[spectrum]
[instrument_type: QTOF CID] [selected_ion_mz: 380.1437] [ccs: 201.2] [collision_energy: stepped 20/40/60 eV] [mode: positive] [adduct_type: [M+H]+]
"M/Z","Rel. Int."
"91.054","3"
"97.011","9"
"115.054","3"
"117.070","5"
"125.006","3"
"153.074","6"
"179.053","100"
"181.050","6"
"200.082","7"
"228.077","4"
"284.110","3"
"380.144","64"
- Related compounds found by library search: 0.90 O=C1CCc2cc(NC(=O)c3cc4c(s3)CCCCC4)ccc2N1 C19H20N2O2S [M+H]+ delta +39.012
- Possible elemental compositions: C10H24ClF2N7O2S (-1.2 ppm), C21H21N3O2S (+2.6 ppm), C20H23ClFNO3 (+3.6 ppm), C19H23FNO4P (+4.1 ppm); 108 CHNOPSFCl formulas within 10 ppm
- Predicted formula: C21H21N3O2S
- Write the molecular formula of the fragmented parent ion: C21H22N3O2S+
- Annotate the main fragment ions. 228.077 C12H10N3O2+, 200.082 C11H10N3O+, 179.053 C10H11OS+, 153.074 C9H13S+, 97.011 C5H5S+
- Give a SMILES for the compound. c12sc(C(=O)Nc3ccc(Oc4ncccn4)cc3C)cc1CCCCC2
- Which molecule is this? N-[2-methyl-4-(pyrimidin-2-yloxy)phenyl]-4H,5H,6H,7H,8H-cyclohepta[b]thiophene-2-carboxamide
